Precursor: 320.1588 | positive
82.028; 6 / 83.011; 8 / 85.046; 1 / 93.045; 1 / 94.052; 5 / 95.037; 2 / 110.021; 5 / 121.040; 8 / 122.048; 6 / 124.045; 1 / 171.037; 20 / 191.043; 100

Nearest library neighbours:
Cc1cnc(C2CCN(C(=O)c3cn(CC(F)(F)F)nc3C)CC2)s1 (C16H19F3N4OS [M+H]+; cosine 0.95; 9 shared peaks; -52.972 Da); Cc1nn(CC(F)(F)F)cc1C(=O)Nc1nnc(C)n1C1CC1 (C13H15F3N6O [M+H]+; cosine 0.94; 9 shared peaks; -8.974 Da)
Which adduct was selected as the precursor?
[M+H]+
Composition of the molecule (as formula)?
C14H20F3N3O2
Output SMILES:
COC1(C(C)NC(=O)c2cn(CC(F)(F)F)nc2C)CCC1
Structure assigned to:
N-[1-(1-methoxycyclobutyl)ethyl]-3-methyl-1-(2,2,2-trifluoroethyl)-1H-pyrazole-4-carboxamide
Instrument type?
Bruker timsTOF Pro 2
CE:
60 eV
CCS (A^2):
171.2
